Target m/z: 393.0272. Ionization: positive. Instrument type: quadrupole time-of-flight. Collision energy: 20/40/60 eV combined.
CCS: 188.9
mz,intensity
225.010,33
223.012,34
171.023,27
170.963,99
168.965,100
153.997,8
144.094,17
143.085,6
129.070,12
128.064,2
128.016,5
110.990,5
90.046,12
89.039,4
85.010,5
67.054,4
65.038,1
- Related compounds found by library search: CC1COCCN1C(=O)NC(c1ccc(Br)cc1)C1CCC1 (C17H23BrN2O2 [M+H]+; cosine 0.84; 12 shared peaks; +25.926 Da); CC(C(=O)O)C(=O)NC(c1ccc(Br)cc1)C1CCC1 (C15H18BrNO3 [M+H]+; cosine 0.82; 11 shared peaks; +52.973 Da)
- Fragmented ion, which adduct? [M+H]+
- Give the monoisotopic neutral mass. 392.0194
- Molecular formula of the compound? C17H17BrN2O2S
- State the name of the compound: N2-[(4-bromophenyl)(cyclobutyl)methyl]thiophene-2,4-dicarboxamide
- Can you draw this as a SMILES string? C1CCC1C(NC(=O)c1cc(C(N)=O)cs1)c1ccc(Br)cc1
